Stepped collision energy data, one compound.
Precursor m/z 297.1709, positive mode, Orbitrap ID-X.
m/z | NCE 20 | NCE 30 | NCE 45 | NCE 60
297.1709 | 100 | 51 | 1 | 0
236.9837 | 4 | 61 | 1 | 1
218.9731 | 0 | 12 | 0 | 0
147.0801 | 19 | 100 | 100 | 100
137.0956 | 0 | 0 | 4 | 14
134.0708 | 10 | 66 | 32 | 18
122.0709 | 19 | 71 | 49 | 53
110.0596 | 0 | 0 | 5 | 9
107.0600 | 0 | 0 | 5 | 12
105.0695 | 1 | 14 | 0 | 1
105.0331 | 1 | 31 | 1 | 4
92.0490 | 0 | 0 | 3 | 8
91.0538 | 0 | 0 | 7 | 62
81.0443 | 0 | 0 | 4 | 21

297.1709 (C17H21N4O+) rules the low-energy spectrum, and 147.0801 (C10H11O+) rules the high-energy one.
1. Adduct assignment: [M+H]+
2. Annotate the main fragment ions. 147.0801 C10H11O+; 134.0708 C7H8N3+; 122.0709 C6H8N3+; 107.0600 C6H7N2+; 105.0695 C8H9+; 105.0331 C7H5O+; 91.0538 C7H7+
3. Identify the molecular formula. C17H20N4O
4. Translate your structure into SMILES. n1c(N)ncc2c1CCN(C(=O)c1ccc(C(C)C)cc1)C2
